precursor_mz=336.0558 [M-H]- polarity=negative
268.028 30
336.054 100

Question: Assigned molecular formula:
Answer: C16H11N5O2S
Question: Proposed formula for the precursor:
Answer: C16H10N5O2S-
Question: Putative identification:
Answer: 3-(3-methyl-1-benzofuran-2-yl)-6-(5-methyl-1,2-oxazol-3-yl)[1,2,4]triazolo[3,4-b][1,3,4]thiadiazole
Question: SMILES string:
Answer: Cc1cc(-c2nn3c(-c4oc5ccccc5c4C)nnc3s2)no1
Question: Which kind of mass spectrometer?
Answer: Orbitrap ID-X
Question: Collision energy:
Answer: NCE 20
